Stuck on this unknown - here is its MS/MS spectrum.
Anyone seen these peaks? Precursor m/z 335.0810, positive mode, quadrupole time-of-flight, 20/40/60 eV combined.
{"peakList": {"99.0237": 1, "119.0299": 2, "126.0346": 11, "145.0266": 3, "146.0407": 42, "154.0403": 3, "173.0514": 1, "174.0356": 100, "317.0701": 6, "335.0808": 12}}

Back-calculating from [M+H]+, 335.0810 - 1.0073 yields a neutral mass of 334.0737 Da.
Formula: C17H10F4N2O, +2.4 ppm, RDBE 12 (one of 98 candidates at 10 ppm).
Assign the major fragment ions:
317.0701 C17H9F4N2+, loss of water (H2O)
174.0356 C10H5FNO+, loss of C7H6F3N
Parts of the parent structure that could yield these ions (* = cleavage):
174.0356 *C(=O)c1cc(F)cc2cccnc12
Compound: O=C(Nc1ccc(C(F)(F)F)cc1)c1cc(F)cc2cccnc12; Formula: C17H10F4N2O
